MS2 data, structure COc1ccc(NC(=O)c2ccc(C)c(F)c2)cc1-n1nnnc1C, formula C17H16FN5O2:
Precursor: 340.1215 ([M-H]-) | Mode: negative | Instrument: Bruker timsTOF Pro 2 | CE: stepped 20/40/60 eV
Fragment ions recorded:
[119.0253,40%], [133.0408,12%], [145.0285,5%], [160.0518,100%] [C8H6N3O-], [161.0473,11%], [172.0520,45%] [C9H6N3O-], [173.0321,28%], [188.0463,7%], [243.0946,6%], [271.0893,14%], [281.0977,17%], [282.0702,40%], [283.0802,10%], [297.0926,77%], [325.0999,25%] [C16H12FN5O2-], [340.1224,55%] [C17H15FN5O2-]
Ion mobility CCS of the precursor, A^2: 184.7
